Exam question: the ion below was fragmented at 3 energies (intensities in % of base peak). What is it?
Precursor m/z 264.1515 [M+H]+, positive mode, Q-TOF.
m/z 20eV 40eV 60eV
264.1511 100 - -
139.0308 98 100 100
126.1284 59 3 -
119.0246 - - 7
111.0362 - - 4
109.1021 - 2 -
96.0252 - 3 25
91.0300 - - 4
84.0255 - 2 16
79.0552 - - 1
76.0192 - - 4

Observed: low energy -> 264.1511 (C14H19FN3O+) base peak; high energy -> 139.0308 (C6H4FN2O+) base peak.
1. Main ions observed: 139.0308 C6H4FN2O+; 126.1284 C8H16N+; 96.0252 C5H3FN+
2. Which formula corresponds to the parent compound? C14H18FN3O
3. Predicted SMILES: O=C(Nc1cncc(F)c1)N1CCC2(CCCC2)C1
